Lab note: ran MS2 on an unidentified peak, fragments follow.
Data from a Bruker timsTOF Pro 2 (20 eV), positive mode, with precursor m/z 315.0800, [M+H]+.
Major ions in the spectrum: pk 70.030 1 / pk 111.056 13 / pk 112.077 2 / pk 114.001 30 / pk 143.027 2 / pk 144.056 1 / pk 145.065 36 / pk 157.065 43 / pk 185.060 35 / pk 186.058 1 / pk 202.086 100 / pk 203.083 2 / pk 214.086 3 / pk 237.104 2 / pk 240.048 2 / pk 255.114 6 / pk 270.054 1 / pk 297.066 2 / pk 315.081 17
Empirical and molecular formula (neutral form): C16H14N2O3S
Best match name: 2-(naphthalen-2-yloxy)-N-[(2-oxo-2,3-dihydro-1,3-thiazol-4-yl)methyl]acetamide
Inferred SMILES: O=C(COc1ccc2ccccc2c1)NCc1csc(=O)[nH]1
